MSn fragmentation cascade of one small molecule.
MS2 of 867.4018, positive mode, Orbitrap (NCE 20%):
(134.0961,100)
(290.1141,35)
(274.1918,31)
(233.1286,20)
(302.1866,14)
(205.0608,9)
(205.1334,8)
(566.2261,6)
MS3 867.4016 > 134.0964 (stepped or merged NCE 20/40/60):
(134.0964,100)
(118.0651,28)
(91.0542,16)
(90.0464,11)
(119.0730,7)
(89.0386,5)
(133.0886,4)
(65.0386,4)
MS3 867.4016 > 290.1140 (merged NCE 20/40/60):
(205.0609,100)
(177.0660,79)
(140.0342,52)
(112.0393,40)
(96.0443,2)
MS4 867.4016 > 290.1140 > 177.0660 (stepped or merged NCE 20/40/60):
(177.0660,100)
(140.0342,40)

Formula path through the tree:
C45H55N8O10+ -(C36H43N7O10)-> C9H12N+
Ionized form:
[M+H]+
Proposed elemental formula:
C45H54N8O10
What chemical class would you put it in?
Depsipeptides
Structure, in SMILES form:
CCC1NC(=O)C(NC(=O)c2ncccc2O)C(C)OC(=O)C(c2ccccc2)NC(=O)C2CC(=O)CCN2C(=O)C(Cc2ccc(N(C)C)cc2)N(C)C(=O)C2CCCN2C1=O
Library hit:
Pristinamycin IA
